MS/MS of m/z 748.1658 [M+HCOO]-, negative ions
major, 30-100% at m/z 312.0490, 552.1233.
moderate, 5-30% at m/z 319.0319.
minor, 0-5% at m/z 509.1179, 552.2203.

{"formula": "C25H34N7O13PS", "smiles": "COC1C(OP(=O)(OCC2OC(n3cnc4c(N)ncnc43)CC2O)SCOC(=O)OC(C)C)C(CO)OC1n1ccc(=O)[nH]c1=O", "name": "Inarigivir soproxil", "instrument": "Orbitrap ID-X", "collision_energy": "15% (normalized)"}
